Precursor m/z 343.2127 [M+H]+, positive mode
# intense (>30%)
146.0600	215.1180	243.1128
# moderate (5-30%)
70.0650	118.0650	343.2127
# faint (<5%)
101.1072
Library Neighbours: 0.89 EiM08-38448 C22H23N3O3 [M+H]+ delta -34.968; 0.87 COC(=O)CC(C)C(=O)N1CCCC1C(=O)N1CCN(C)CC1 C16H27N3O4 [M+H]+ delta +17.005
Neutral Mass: 342.2056
Formula: C19H26N4O2
Fragments: 243.1128 C14H15N2O2+; 215.1180 C13H15N2O+; 146.0600 C9H8NO+
Diagnostic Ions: 70.0650 = pyrrolinium (proline/pyrrolidine immonium)
Rdbe: 9
Name: rac-1-methyl-4-{1-[(1R,2R)-2-(pyridin-4-yl)cyclopropanecarbonyl]pyrrolidine-2-carbonyl}piperazine
Smiles: CN1CCN(C(=O)C2CCCN2C(=O)C2CC2c2ccncc2)CC1
Instrument: Orbitrap ID-X
Collision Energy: 20% (normalized)
